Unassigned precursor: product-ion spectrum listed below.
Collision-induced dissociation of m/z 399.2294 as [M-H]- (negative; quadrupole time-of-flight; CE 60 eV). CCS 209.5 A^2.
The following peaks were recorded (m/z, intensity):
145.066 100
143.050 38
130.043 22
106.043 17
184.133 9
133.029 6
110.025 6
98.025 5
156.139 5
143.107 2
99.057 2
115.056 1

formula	C23H32N2O4
name	rac-2-ethyl-N-[(3R,4R)-1-(3-ethyl-2-methylpentanoyl)-4-hydroxypyrrolidin-3-yl]-1-benzofuran-3-carboxamide
smiles	CCc1oc2ccccc2c1C(=O)NC1CN(C(=O)C(C)C(CC)CC)CC1O
